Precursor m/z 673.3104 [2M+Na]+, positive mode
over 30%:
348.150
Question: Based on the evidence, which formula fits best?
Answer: C16H21F2N3O2
Question: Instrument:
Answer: Bruker timsTOF Pro 2
Question: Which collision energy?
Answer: 20 eV
Question: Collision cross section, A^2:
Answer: 248.8
